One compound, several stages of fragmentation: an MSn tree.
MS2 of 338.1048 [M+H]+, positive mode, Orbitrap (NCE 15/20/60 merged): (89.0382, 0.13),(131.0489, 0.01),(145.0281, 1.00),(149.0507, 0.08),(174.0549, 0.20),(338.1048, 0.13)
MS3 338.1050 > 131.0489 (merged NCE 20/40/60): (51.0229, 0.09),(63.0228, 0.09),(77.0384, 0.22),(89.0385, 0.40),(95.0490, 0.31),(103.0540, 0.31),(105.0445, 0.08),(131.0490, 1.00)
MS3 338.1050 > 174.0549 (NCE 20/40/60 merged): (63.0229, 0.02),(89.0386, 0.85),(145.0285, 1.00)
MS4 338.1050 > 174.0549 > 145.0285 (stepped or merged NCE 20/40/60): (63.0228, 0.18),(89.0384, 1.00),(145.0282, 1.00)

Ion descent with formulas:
C17H13FN5O2+ -(C7H5FN4)-> C10H8NO2+ -(CH3N)-> C9H5O2+
Formula: C17H12FN5O2
Smiles: O=C(NCc1nnnn1-c1ccc(F)cc1)c1cc2ccccc2o1
